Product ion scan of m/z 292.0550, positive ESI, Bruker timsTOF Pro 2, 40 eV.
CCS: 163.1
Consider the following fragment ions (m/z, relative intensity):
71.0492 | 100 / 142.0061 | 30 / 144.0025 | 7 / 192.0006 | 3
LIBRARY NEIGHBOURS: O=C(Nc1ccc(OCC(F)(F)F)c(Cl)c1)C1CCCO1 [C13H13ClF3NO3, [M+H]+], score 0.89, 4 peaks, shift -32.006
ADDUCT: [M+H]+
FORMULA: C12H12ClF2NO3
FRAGMENTS: 71.0492 C4H7O+
SMILES: O=C(Nc1ccc(OC(F)F)c(Cl)c1)C1CCCO1
NAME: N-[3-chloro-4-(difluoromethoxy)phenyl]oxolane-2-carboxamide
